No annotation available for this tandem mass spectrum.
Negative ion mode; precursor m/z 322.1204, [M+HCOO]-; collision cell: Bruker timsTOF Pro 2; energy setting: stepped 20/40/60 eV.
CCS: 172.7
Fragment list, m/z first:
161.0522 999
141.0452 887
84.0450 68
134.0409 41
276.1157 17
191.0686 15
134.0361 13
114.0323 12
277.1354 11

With [M+HCOO]- as the ion type, we get M = 322.1204 - 44.9982 = 277.1222.
With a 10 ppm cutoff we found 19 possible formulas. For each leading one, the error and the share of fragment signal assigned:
C14H16FN3O2 -1.7 ppm, 99%
C7H13F2N9O +3.9 ppm, 99%
C7H16FN9S -4.1 ppm, 99%
C10H12FN9 +8.0 ppm, 99%
No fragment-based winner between C14H16FN3O2 and C10H12FN9; C14H16FN3O2 is assigned (-1.7 ppm, RDBE 8).
Given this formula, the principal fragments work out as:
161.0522 C9H6FN2-, loss of C6H11NO4
141.0452 C9H5N2-, loss of C6H12FNO4
134.0409 C8H5FN-, loss of C7H12N2O4
84.0450 C4H6NO-, loss of C11H11FN2O3
Identity: (2R,3S)-4-[(4-cyano-3-fluorophenyl)methyl]-2-methylmorpholine-3-carboxamide, C14H16FN3O2, structure CC1OCCN(Cc2ccc(C#N)c(F)c2)C1C(N)=O.
